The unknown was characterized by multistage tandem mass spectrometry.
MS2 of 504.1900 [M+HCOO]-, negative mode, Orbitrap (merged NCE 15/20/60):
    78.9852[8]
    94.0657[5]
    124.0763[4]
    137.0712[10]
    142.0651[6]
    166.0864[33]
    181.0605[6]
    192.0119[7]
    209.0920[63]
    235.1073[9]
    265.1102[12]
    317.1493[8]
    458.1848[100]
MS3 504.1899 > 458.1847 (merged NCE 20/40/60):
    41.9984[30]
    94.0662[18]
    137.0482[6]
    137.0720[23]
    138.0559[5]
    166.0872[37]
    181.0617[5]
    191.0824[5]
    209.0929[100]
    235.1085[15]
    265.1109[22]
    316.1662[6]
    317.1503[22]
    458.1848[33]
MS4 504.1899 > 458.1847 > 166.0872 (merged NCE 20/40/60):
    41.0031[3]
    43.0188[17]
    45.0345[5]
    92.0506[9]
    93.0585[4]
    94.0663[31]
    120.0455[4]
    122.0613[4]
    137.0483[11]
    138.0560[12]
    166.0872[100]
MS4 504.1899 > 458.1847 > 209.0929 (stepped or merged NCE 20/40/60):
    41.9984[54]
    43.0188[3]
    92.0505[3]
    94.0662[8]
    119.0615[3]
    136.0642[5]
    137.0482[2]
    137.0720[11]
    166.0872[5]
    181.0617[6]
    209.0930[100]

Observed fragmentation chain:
C25H31ClN3O6- -(CH2O2)-> C24H29ClN3O4- -(C15H17ClN2O2)-> C9H12NO2-
C25H31ClN3O6- -(CH2O2)-> C24H29ClN3O4- -(C14H16ClNO)-> C10H13N2O3-
1. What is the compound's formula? C24H30ClN3O4
2. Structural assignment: CCOC(=O)c1c(C)[nH]c(C(=O)N2CCC(CC(=O)NCc3ccccc3Cl)CC2)c1C
